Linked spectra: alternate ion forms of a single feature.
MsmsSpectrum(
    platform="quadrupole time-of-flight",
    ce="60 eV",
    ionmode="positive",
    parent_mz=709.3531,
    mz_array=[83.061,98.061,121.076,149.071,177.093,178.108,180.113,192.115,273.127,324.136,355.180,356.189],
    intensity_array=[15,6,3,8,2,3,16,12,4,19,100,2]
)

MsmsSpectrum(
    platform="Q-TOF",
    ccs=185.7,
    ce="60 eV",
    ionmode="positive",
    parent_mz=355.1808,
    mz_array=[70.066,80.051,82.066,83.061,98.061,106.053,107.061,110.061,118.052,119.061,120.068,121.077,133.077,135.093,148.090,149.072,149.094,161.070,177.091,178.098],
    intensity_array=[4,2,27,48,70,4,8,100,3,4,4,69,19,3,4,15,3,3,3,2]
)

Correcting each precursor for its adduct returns 354.1729 from 709.3531 as [2M+H]+; 354.1735 from 355.1808 as [M+H]+.
- Empirical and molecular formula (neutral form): C16H26N4O3S
- Which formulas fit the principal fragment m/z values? from the [2M+H]+ precursor, 355.180 C16H27N4O3S+; 324.136 C15H22N3O3S+; 180.113 C9H14N3O+; 149.071 C8H9N2O+; 83.061 C4H7N2+
- What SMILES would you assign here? CN1C(=O)CC(CNS(=O)(=O)CC2CCCC2)C1c1nccn1C
